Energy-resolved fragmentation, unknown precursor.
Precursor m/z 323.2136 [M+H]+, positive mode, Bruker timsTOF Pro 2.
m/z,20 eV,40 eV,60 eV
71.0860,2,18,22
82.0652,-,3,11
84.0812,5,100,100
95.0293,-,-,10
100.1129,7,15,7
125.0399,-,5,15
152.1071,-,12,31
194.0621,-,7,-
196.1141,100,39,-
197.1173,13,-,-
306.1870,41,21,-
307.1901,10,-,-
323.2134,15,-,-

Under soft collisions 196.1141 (C11H15FNO+) leads; under hard collisions 84.0812 (C5H10N+) leads.
Q: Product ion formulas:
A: 306.1870 C18H25FNO2+, 196.1141 C11H15FNO+, 152.1071 C9H14NO+, 125.0399 C7H6FO+, 100.1129 C6H14N+, 84.0812 C5H10N+, 82.0652 C5H8N+, 71.0860 C5H11+
Q: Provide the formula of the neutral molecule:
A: C18H27FN2O2
Q: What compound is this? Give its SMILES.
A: CCC(CC)(CN)C(=O)N1CCC(Oc2ccc(F)cc2)CC1
